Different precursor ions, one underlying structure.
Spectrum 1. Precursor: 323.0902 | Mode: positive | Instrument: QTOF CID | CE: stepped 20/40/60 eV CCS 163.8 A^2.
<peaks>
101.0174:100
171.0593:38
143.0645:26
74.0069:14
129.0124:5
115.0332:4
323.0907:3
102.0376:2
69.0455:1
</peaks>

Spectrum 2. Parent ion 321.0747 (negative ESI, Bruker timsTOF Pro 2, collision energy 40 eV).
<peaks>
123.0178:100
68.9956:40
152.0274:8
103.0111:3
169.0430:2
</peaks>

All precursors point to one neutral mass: 322.0829 from 323.0902 as [M+H]+, 322.0820 from 321.0747 as [M-H]-.
1. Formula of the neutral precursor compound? C10H13F3N6OS
2. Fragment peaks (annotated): from the [M+H]+ precursor, 171.0593 C7H11N2OS+, 129.0124 C4H5N2OS+, 101.0174 C3H5N2S+
3. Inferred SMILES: CC(C)c1noc(C(C)Sc2nnnn2CC(F)(F)F)n1
